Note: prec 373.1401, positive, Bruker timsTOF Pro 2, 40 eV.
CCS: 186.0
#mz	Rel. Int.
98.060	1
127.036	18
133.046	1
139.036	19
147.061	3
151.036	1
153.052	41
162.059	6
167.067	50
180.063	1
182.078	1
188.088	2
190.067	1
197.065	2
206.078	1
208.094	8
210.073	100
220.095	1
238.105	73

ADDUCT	[M+H]+
FORMULA	C17H22F2N2O3S
FRAGMENTS	238.105 C13H14F2NO+, 210.073 C11H10F2NO+, 208.094 C12H12F2N+, 167.067 C10H9F2+, 162.059 C6H12NO2S+, 153.052 C9H7F2+, 139.036 C8H5F2+, 127.036 C7H5F2+
SMILES	O=C(NCCN1CCS(=O)(=O)CC1)C1(c2ccc(F)cc2F)CCC1
